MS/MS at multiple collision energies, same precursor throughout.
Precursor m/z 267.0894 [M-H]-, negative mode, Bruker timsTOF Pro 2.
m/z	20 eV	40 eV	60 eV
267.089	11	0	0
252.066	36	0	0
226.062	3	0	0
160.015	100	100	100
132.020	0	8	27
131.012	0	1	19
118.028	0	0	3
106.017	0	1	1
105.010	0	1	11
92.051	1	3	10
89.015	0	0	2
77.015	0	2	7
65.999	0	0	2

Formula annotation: C14H12N4O2
Canonical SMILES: Cc1noc2ncc(NC(=O)Cc3cccnc3)cc12
